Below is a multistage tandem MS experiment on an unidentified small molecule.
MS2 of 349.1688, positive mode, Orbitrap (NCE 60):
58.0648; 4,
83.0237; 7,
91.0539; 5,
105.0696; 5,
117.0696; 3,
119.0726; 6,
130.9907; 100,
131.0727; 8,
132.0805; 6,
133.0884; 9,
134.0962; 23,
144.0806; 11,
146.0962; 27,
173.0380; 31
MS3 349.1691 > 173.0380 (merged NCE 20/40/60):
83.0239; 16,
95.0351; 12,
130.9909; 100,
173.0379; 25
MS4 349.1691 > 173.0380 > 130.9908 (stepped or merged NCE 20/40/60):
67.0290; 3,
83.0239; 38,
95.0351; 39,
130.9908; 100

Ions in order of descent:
C17H25N4O2S+ -(C11H16N2)-> C6H9N2O2S+ -(C3H6)-> C3H3N2O2S+
Adduct: [M+H]+
Formula: C17H24N4O2S
Smiles: CC(C)n1cc(S(=O)(=O)N2CCN(C)CC2c2ccccc2)cn1
